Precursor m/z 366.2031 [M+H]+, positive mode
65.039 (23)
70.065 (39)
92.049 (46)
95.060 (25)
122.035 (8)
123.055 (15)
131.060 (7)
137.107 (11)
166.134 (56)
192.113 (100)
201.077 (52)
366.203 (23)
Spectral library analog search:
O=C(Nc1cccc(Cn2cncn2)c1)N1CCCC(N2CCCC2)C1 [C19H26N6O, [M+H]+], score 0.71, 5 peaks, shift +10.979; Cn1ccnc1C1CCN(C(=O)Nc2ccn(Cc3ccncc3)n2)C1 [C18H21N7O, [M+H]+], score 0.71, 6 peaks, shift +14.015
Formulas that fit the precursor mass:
C19H23N7O (-1.6 ppm), C18H27N3O5 (+2.1 ppm), C13H28ClN7O3 (+4.4 ppm); 20 CHNOPSFCl formulas within 5 ppm
Which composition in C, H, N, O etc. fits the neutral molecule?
C19H23N7O
Give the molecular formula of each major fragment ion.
201.077 C10H9N4O+, 192.113 C10H14N3O+, 166.134 C9H16N3+, 123.055 C6H7N2O+, 95.060 C5H7N2+, 92.049 C6H6N+, 70.065 C4H8N+, 65.039 C5H5+
Structural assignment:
Cn1nccc1C1CCCN(C(=O)Nc2ccn(Cc3ccncc3)n2)C1
Instrument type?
Orbitrap ID-X, MSn scans merged into one pseudo-MS2
Collision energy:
NCE 20/30/40/60 merged
